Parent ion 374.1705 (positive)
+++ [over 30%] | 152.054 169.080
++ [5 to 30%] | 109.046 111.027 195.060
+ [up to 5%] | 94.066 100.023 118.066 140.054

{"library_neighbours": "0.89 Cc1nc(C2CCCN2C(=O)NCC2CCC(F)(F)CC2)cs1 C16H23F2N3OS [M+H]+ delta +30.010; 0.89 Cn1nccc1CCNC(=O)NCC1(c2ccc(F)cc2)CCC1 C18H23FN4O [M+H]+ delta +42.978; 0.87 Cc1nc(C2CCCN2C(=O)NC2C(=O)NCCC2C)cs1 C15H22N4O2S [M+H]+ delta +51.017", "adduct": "[M+H]+", "candidate_formulas": "C20H24FN3OS (+2.2 ppm), C20H27N3S2 (-3.8 ppm), C16H30ClF2NO2S (-5.8 ppm); 77 CHNOPSFCl formulas within 10 ppm", "formula": "C20H24FN3OS", "precursor_ion": "C20H25FN3OS+", "fragments": "109.046 C7H6F+", "smiles": "Cc1nc(C2CCCN2C(=O)NCC2(c3ccc(F)cc3)CCC2)cs1", "name": "N-{[1-(4-fluorophenyl)cyclobutyl]methyl}-2-(2-methyl-1,3-thiazol-4-yl)pyrrolidine-1-carboxamide", "instrument": "Bruker timsTOF Pro 2", "collision_energy": "40 eV", "ccs": "182.0"}
